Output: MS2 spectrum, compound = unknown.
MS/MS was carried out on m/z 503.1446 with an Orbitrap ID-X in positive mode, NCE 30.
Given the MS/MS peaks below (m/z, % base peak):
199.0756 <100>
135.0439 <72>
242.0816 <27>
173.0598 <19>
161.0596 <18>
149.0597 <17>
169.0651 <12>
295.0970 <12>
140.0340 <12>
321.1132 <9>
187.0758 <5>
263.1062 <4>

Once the [M+H-H2O]+ adduct is accounted for, M = 503.1446 + 17.0033 = 520.1479 Da.
My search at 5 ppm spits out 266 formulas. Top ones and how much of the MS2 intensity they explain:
C25H26F2N2O6S -0.1 ppm, 100%
C17H22F2N8O9 +0.2 ppm, 100%
C27H24N2O9 -0.6 ppm, 100%
Tie-break: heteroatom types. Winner C27H24N2O9 (-0.6 ppm, RDBE 17); runner-up C17H22F2N8O9 needs more element kinds.
The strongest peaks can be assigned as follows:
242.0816 C14H12NO3+, loss of C13H11NO5
199.0756 C13H11O2+, loss of C14H12N2O6
173.0598 C11H9O2+, loss of C16H14N2O6
161.0596 C10H9O2+, loss of C17H14N2O6
135.0439 C8H7O2+, loss of C19H16N2O6
Structure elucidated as O=C(Oc1ccc([N+](=O)[O-])cc1)N1CCC(C(O)(c2ccc3c(c2)OCO3)c2ccc3c(c2)OCO3)CC1; its formula is C27H24N2O9.
